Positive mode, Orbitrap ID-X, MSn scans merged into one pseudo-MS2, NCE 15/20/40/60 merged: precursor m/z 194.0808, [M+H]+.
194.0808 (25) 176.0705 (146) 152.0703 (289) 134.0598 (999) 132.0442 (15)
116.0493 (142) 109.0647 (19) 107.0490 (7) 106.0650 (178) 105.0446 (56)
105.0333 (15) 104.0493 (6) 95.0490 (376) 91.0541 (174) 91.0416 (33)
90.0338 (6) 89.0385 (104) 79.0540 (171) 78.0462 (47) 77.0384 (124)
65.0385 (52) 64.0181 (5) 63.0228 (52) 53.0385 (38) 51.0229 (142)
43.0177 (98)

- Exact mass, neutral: 193.0739
- Predicted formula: C10H11NO3
- What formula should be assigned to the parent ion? C10H12NO3+
- Losses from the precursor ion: C2H2O (ketene) to 152.0703
- Diagnostic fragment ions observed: 77.0384 = phenyl
- Propose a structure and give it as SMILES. c1(N(C)C(C)=O)ccccc1C(=O)O
